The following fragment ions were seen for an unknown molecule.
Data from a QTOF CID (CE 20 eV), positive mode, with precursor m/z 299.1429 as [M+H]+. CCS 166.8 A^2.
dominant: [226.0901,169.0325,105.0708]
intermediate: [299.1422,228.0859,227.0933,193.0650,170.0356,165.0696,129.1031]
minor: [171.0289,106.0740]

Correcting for [M+H]+, the parent compound comes out at 299.1429 - 1.0073 = 298.1356 Da.
Taking C14H22N2O3S from the 32 candidates at 10 ppm (+1.7 ppm error, RDBE 5).
Going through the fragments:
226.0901 C11H16NO2S+, loss of C3H7NO
169.0325 C8H9O2S+, loss of C6H14N2O
129.1031 C6H13N2O+, loss of C8H10O2S
105.0708 C8H9+, loss of C6H14N2O3S
The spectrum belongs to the C14H22N2O3S compound CCNC(=O)CN(CC)S(=O)(=O)c1ccc(C)cc1C.
